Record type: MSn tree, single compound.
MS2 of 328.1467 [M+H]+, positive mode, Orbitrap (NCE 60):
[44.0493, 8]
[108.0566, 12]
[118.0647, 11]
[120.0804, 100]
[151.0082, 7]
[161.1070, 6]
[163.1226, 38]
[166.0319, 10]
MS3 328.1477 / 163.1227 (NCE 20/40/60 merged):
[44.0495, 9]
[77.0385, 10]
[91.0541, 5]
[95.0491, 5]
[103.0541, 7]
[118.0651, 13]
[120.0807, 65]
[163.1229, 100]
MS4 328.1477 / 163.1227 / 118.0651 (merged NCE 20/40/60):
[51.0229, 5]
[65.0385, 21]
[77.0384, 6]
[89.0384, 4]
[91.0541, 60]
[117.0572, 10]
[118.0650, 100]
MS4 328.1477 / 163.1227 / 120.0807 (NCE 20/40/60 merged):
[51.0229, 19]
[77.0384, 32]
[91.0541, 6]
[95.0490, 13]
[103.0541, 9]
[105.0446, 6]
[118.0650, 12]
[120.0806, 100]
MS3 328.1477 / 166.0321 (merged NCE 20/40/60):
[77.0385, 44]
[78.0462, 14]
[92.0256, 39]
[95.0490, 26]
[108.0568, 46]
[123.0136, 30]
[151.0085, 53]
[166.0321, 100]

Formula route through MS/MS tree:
C18H22N3OS+, minus C8H7NOS gives C10H15N2+, minus C2H7N gives C8H8N+
C18H22N3OS+, minus C8H7NOS gives C10H15N2+, minus C2H5N gives C8H10N+
C18H22N3OS+, minus C10H14N2 gives C8H8NOS+
FORMULA	C18H21N3OS
NAME	N-(4-methoxyphenyl)-4-phenylpiperazine-1-carbothioamide
SMILES	COc1ccc(NC(=S)N2CCN(c3ccccc3)CC2)cc1
